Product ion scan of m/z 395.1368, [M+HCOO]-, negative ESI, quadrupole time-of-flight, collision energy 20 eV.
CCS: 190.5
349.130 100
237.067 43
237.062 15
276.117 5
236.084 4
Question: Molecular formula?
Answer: C19H18N4O3
Question: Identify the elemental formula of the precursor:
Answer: C20H19N4O5-
Question: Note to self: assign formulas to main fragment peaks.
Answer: 349.130 C19H17N4O3-; 236.084 C14H10N3O-
Question: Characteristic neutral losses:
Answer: CH2O2 (formic acid from the adduct) to 349.130
Question: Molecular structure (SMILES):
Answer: NC(=O)C1COCCN1C(=O)c1ccc(-n2cnc3ccccc32)cc1
Question: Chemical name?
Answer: 4-[4-(1H-1,3-benzodiazol-1-yl)benzoyl]morpholine-3-carboxamide
